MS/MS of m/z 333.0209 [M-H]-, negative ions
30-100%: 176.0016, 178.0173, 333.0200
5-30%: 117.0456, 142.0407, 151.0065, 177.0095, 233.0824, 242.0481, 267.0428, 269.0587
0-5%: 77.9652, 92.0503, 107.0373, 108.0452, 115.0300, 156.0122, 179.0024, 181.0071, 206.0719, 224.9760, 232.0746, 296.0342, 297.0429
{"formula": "C14H11ClN4O2S", "precursor_ion": "C14H10ClN4O2S-", "fragments": "178.0173 C8H5ClN3-, 177.0095 C8H4ClN3-, 176.0016 C8H3ClN3-", "class": "Benzenesulfonamides", "smiles": "Nc1ccc(S(=O)(=O)Nc2cnc3c(Cl)cccc3n2)cc1", "name": "Chlorsulfaquinoxaline", "instrument": "Orbitrap ID-X", "collision_energy": "NCE 45%"}
